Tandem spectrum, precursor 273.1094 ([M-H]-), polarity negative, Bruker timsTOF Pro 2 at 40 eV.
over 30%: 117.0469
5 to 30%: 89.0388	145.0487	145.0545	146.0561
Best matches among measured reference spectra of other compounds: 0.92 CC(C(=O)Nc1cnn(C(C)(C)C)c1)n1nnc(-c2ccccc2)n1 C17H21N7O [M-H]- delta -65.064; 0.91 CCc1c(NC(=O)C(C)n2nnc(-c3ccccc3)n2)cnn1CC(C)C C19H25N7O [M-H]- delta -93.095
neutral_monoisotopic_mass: 274.1178
Composition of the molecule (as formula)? C12H14N6O2
Looking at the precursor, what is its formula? C12H13N6O2-
Ring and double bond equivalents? 9
Resolved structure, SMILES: CNC(=O)NC(=O)CCn1nnc(-c2ccccc2)n1
Proper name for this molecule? 3-methyl-1-[3-(5-phenyl-2H-1,2,3,4-tetrazol-2-yl)propanoyl]urea
